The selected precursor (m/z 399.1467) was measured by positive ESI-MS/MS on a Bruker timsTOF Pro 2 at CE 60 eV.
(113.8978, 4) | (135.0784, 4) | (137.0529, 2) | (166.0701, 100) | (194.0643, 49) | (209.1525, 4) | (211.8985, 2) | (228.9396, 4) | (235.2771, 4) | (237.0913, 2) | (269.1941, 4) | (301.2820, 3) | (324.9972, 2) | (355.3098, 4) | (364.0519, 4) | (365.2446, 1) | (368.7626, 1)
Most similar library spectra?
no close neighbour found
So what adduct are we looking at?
[M+Na]+
Formulas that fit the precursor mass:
C18H24N4O3S (+1.5 ppm), C16H29N2O4PS (-2.9 ppm), C12H27Cl2FN6O2 (+4.8 ppm), C17H29Cl2F3O (+7.2 ppm), C14H20N10OS (+8.6 ppm); 97 CHNOPSFCl formulas within 10 ppm
What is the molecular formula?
C18H24N4O3S
Main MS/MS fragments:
194.0643 C10H12NOS+; 166.0701 C9H12NS+
Groups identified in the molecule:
amide, methoxy, pyrrolidine, thiazole
What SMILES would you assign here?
COC1CC(c2nnc(C)o2)N(C(=O)c2sc(C3CCCC3)nc2C)C1
